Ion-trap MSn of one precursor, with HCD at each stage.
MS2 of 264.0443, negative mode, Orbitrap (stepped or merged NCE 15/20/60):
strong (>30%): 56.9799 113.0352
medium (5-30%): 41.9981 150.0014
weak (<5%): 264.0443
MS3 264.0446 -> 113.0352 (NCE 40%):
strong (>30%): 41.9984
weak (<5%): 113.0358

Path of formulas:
C11H10N3O3S- -(C7H5NOS)-> C4H5N2O2-
ADDUCT: [M-H]-
FORMULA: C11H11N3O3S
SMILES: CNC(=O)CNC(=O)c1cnc(-c2ccco2)s1
